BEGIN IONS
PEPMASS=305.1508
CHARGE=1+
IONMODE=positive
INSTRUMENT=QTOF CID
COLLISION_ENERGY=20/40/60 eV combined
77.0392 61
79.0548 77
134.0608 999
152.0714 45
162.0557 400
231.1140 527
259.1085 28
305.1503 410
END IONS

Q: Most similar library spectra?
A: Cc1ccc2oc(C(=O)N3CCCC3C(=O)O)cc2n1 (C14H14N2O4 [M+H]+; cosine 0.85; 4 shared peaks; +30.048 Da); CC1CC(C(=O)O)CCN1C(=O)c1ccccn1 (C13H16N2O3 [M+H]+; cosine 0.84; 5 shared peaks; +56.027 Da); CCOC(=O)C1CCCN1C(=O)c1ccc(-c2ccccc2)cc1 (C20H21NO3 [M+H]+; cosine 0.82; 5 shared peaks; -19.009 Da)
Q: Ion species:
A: [M+H]+
Q: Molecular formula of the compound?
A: C16H20N2O4
Q: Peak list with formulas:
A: 231.1140 C13H15N2O2+; 162.0557 C9H8NO2+; 152.0714 C8H10NO2+; 134.0608 C8H8NO+; 79.0548 C6H7+
Q: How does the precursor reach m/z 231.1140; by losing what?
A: C3H6O2
Q: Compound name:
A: ethyl 1-{2H,3H,4H-pyrano[2,3-c]pyridine-6-carbonyl}pyrrolidine-2-carboxylate
Q: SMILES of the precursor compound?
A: CCOC(=O)C1CCCN1C(=O)c1cc2c(cn1)OCCC2
